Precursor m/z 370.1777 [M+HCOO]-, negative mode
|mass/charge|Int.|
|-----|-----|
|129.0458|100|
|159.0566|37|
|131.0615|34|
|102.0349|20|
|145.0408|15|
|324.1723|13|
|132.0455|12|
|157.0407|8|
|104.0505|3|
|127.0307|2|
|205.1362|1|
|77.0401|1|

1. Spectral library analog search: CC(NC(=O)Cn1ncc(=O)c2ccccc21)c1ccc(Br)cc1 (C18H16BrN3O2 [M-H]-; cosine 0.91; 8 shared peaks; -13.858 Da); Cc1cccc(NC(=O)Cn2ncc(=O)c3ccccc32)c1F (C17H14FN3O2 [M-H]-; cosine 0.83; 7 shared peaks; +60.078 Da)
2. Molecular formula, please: C19H23N3O2
3. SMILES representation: O=C(Cn1ncc(=O)c2ccccc21)NCCC1CC2CCC1C2
4. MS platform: Bruker timsTOF Pro 2
5. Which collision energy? 40 eV
6. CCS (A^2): 188.8
